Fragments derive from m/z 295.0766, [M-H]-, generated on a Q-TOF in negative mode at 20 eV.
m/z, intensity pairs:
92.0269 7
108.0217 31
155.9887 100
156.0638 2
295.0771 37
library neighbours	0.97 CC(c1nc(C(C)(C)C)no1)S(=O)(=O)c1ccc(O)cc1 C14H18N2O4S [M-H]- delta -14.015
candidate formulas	C13H16N2O4S (+2.7 ppm), C11H13FN6OS (-5.7 ppm), C6H16F3N4O4P (-7.6 ppm), C10H20N2O4S2 (-8.7 ppm); 47 CHNOPSFCl formulas within 10 ppm
formula	C13H16N2O4S
fragments	155.9887 C6H4O3S-, 92.0269 C6H4O-
name	4-{1-[3-(propan-2-yl)-1,2,4-oxadiazol-5-yl]ethanesulfonyl}phenol
smiles	c1cc(S(=O)(=O)C(C)c2nc(C(C)C)no2)ccc1O
